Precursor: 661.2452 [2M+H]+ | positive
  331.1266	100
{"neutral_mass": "330.1191", "formula": "C15H17F3N2O3", "precursor_ion": "C30H35F6N4O6+", "instrument": "Bruker timsTOF Pro 2", "collision_energy": "20 eV", "ccs": "235.6"}
